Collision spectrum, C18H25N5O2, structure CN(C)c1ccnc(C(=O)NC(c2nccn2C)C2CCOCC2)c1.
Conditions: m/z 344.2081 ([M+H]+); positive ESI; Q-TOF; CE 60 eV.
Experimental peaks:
abundant (>30%) | 149.1083 [C9H13N2+], 147.0926 [C9H11N2+], 133.0769 [C8H9N2+], 121.0769 [C7H9N2+], 95.0612 [C5H7N2+], 134.0842 [C8H10N2+]
less abundant (5-30%) | 96.0687 [C5H8N2+], 120.0685 [C7H8N2+], 161.1079 [C10H13N2+], 146.0845 [C9H10N2+], 145.0767 [C9H9N2+], 135.0918 [C8H11N2+]
